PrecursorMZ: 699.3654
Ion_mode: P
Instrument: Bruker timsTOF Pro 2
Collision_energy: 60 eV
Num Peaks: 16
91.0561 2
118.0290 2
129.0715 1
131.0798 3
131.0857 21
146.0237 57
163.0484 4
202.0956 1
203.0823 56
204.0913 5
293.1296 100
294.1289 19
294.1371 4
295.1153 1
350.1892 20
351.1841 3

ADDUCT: [2M+H]+
NEUTRAL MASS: 349.1790
FORMULA: C21H23N3O2
FRAGMENTS: 293.1296 C18H17N2O2+, 203.0823 C11H11N2O2+, 163.0484 C8H7N2O2+, 146.0237 C8H4NO2+, 131.0857 C10H11+
GROUPS: amide, urea, benzene ring
SMILES: O=C(Nc1cccc(C(=O)N2CC(Cc3ccccc3)C2)c1)NC1CC1
